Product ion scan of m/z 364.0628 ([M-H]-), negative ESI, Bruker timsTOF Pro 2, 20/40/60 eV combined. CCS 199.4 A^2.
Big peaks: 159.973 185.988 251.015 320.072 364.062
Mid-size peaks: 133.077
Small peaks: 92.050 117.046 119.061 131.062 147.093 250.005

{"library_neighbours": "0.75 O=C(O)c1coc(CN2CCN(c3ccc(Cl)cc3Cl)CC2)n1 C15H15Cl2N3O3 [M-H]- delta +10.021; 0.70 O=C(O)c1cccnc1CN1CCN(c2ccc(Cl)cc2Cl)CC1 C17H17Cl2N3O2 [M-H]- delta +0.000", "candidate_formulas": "C11H14F2N5O5P (0.0 ppm), C17H17Cl2N3O2 (+0.8 ppm), C12H15Cl2F2N7 (-9.1 ppm); 130 CHNOPSFCl formulas within 10 ppm", "formula": "C17H17Cl2N3O2", "precursor_ion": "C17H16Cl2N3O2-", "fragments": "320.072 C16H16Cl2N3-, 185.988 C8H6Cl2N-, 159.973 C6H4Cl2N-", "smiles": "O=C(O)c1cccnc1CN1CCN(c2ccc(Cl)c(Cl)c2)CC1"}
